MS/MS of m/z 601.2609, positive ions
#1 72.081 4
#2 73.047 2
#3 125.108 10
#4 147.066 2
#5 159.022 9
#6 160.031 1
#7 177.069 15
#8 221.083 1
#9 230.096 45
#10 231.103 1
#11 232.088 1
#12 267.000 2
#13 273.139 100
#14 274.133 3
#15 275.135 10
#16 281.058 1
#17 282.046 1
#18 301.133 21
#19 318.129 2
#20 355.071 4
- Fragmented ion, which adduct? [2M+H]+
- Formula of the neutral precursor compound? C12H20N4O3S
- Precursor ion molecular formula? C24H41N8O6S2+
- Which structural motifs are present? lactam, sulfonamide, pyrazole
- SMILES: CCC1C(=O)NCCCN1S(=O)(=O)c1c(C)n[nH]c1C
- Instrument: Bruker timsTOF Pro 2
- Energy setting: 40 eV
- Collision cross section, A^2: 232.1
